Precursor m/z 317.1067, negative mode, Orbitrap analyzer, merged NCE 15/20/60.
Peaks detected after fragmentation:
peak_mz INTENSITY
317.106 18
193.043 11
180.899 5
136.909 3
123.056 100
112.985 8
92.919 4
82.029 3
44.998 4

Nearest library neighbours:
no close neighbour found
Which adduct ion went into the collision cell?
[M-H]-
Molecule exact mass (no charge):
318.1150
Possible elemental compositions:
C15H18N4O2S (-3.4 ppm), C9H23ClN4O4S (+3.5 ppm), C15H15F5N2 (-4.9 ppm); 28 CHNOPSFCl formulas within 5 ppm
What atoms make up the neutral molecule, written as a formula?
C15H18N4O2S
Label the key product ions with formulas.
193.043 C9H9N2OS-, 123.056 C6H7N2O-, 82.029 C4H4NO-
Any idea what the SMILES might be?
Cc1cc(OC2CCN(C(=O)Nc3cccs3)C2)nc(C)n1
What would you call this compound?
3-[(2,6-dimethylpyrimidin-4-yl)oxy]-N-(thiophen-2-yl)pyrrolidine-1-carboxamide
